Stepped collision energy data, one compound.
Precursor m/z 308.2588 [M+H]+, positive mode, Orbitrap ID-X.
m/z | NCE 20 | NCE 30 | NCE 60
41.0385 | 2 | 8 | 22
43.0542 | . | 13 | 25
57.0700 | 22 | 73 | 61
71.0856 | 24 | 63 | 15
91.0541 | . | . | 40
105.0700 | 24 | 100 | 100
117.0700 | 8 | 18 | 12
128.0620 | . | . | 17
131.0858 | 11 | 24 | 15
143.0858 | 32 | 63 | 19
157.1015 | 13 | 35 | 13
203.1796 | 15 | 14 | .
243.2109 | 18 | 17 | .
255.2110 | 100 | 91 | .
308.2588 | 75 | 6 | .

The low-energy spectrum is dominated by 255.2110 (C19H27+), the high-energy spectrum by 105.0700 (C8H9+).
FRAGMENTS	255.2110 C19H27+, 243.2109 C18H27+, 203.1796 C15H23+, 157.1015 C12H13+, 143.0858 C11H11+, 131.0858 C10H11+, 117.0700 C9H9+, 105.0700 C8H9+
FORMULA	C19H33NO2
NAME	Fingolimod
SMILES	CCCCCCCCc1ccc(CCC(N)(CO)CO)cc1
